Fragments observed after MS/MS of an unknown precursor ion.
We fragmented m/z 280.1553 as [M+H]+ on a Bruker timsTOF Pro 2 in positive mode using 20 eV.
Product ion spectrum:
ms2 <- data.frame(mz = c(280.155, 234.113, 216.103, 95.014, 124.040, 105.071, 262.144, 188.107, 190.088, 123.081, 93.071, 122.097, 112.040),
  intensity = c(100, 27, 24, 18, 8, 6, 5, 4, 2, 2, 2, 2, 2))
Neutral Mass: 279.1471
Precursor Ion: C15H22NO4+
Fragments: 234.113 C13H16NO3+, 216.103 C13H14NO2+, 124.040 C6H6NO2+, 105.071 C8H9+, 95.014 C5H3O2+
Neutral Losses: C2H6O (ethanol) to 234.113
Formula: C15H21NO4
Rdbe: 6
Groups: amide, alcohol, piperidine, furan
Smiles: CCOC1CC(O)C12CCN(C(=O)c1ccco1)CC2
